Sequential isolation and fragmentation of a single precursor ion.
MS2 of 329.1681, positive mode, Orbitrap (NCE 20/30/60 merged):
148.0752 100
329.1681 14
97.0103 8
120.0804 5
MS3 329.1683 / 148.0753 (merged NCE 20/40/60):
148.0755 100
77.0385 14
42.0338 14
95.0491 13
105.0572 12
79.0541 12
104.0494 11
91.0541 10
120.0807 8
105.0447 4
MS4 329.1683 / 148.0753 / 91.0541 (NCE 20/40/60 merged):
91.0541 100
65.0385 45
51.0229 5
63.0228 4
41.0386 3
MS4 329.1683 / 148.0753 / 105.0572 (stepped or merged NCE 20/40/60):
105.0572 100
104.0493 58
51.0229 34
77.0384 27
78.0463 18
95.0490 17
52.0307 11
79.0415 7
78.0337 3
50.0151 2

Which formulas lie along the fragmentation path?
C19H25N2OS+, minus C10H15NS gives C9H10NO+, minus C2H3NO gives C7H7+
C19H25N2OS+, minus C10H15NS gives C9H10NO+, minus C2H3O gives C7H7N+
{"adduct": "[M+H]+", "formula": "C19H24N2OS", "smiles": "O=C(NCC1(c2cccs2)CCCC1)c1ccc(N(C)C)cc1"}
